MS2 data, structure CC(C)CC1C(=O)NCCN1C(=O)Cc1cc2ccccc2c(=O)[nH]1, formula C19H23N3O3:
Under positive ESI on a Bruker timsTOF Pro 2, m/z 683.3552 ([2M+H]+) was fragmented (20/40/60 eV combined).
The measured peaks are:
low [up to 5%] | 129.1389 [C7H17N2+] 186.0554 [C11H8NO2+] 229.0979 [C13H13N2O2+] 314.1875 [C18H24N3O2+]
mid [5 to 30%] | 157.1343 [C8H17N2O+] 158.0611 [C10H8NO+]
high [over 30%] | 342.1825 [C19H24N3O3+]
